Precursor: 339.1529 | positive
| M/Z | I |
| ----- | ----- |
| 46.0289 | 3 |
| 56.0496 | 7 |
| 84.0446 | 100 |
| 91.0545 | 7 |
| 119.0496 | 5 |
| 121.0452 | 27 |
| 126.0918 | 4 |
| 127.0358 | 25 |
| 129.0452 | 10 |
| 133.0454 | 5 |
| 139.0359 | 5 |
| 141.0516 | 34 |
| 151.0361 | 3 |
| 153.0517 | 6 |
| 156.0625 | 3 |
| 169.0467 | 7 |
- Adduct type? [M+H]+
- Possible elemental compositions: C12H24ClFN6S (+0.2 ppm), C10H23N6O5P (-3.3 ppm), C17H20F2N2O3 (+4.2 ppm), C14H25Cl2FN4 (+4.7 ppm); 26 CHNOPSFCl formulas within 5 ppm
- Proposed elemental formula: C17H20F2N2O3
- Top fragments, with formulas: 169.0467 C9H7F2O+; 153.0517 C9H7F2+; 141.0516 C8H7F2+; 139.0359 C8H5F2+; 127.0358 C7H5F2+; 121.0452 C8H6F+; 84.0446 C4H6NO+; 56.0496 C3H6N+
- Groups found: amide, lactam, benzene ring, aryl fluoride
- Putative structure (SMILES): O=C(NC1(c2c(F)cccc2F)COC1)C1CCC(=O)N1C(C)C
- Instrument: Orbitrap ID-X
- Collision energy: 60% (normalized)
